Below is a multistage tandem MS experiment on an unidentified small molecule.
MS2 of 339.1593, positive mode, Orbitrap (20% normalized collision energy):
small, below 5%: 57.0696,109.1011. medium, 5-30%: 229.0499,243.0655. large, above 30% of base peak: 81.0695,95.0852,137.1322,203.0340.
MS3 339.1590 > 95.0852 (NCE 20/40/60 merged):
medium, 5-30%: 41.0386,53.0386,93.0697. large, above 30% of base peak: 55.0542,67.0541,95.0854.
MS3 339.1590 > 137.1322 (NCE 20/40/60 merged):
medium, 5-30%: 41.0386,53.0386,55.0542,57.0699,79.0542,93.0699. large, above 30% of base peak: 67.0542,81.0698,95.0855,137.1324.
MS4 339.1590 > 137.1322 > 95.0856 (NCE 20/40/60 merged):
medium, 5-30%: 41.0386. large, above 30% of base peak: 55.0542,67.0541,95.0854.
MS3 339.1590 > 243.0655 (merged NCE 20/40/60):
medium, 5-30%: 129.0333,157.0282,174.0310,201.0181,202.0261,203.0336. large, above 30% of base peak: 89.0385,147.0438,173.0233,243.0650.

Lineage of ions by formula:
C21H23O4+ -(C11H6O4)-> C10H17+ -(C3H6)-> C7H11+
C21H23O4+ -(C7H12)-> C14H11O4+
Question: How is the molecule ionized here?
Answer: [M+H]+
Question: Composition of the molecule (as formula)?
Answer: C21H22O4
Question: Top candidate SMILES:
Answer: CC(C)=CCCC(C)=CCOc1c2occc2cc2ccc(=O)oc12
Question: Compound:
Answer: 8-geranyloxypsoralen
